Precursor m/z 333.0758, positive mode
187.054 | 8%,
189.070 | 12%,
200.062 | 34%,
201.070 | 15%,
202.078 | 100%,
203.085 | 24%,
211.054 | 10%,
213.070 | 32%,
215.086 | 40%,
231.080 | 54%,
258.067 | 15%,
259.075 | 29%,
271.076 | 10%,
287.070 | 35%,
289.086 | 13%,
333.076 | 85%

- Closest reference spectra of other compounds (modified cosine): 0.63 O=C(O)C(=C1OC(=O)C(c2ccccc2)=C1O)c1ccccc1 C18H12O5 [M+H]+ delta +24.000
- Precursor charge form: [M+H]+
- From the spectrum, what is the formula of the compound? C20H12O5
- Which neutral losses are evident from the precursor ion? CO2 (carbon dioxide) to 289.086; CH2O2 (formic acid (or H2O + CO)) to 287.070
- Compound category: Benzopyrans / 1-benzopyrans
- What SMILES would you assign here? O=C1OC2(c3ccc(O)cc3Oc3cc(O)ccc32)c2ccccc21
- Any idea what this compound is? fluorescein
- MS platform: Orbitrap ID-X, MSn scans merged into one pseudo-MS2
- Collision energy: NCE 20/40/60/75 merged
